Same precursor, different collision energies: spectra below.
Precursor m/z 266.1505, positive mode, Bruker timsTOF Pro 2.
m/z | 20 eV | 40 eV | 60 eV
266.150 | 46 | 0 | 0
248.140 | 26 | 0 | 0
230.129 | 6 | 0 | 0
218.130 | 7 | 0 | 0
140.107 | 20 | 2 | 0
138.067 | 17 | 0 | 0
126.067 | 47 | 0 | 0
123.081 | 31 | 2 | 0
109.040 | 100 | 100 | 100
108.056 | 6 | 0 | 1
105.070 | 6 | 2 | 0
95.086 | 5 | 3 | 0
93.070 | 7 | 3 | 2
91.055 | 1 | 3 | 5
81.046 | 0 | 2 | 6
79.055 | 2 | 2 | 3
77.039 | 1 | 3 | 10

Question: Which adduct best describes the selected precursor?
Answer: [M+H]+
Question: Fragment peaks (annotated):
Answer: 248.140 C13H18N3O2+, 140.107 C8H14NO+, 138.067 C6H8N3O+, 126.067 C5H8N3O+, 123.081 C8H11O+, 109.040 C5H5N2O+, 77.039 C6H5+
Question: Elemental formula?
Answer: C13H19N3O3
Question: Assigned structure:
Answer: O=C(NC1CC(O)C12CCOCC2)c1n[nH]cc1C
Question: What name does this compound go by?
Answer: N-[(1R,3R)-3-hydroxy-7-oxaspiro[3.5]nonan-1-yl]-4-methyl-1H-pyrazole-3-carboxamide
